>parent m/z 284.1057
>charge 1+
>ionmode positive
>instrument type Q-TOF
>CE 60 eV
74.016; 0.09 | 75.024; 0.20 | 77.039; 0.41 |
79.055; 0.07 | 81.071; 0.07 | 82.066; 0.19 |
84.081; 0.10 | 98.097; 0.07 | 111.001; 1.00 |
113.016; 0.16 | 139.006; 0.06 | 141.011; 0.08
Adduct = [M+H]+
Formula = C14H18ClNO3
Fragments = 141.011 C7H6ClO+; 113.016 C6H6Cl+; 111.001 C6H4Cl+; 84.081 C5H10N+; 82.066 C5H8N+; 77.039 C6H5+; 75.024 C6H3+; 74.016 C6H2+
Groups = amide, alcohol, benzene ring, pyrrolidine, aryl chloride
Smiles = CC1(CO)CCCN1C(=O)COc1ccccc1Cl
